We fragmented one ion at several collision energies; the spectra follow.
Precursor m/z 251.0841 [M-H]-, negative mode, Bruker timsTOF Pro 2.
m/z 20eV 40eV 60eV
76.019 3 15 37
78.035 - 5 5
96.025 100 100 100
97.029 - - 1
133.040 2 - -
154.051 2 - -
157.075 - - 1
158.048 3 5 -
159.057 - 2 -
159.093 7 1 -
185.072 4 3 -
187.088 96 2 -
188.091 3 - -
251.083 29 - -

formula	C12H13FN2O3
name	1-(3-fluoropyridine-4-carbonyl)piperidine-2-carboxylic acid
smiles	O=C(O)C1CCCCN1C(=O)c1ccncc1F
